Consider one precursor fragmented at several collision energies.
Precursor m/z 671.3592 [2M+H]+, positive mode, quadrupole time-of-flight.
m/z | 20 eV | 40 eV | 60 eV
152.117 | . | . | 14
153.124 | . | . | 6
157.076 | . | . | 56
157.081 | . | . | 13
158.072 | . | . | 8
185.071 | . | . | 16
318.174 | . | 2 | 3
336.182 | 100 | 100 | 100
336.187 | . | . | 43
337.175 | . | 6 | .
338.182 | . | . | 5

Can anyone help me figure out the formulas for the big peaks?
336.182 C19H22N5O+, 185.071 C11H9N2O+, 157.076 C10H9N2+, 152.117 C8H14N3+
Formula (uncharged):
C19H21N5O
Connectivity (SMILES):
c1cc(CC(=O)Nc2cc(C3CCCC3)[nH]n2)ccc1-n1cccn1
